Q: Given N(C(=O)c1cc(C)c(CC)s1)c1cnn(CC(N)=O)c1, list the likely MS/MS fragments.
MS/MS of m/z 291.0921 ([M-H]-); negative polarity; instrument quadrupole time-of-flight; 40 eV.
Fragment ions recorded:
(70.9958) 3
(108.0204) 24
(110.0194) 10
(125.0431) 100
(232.0544) 4
(233.0628) 15
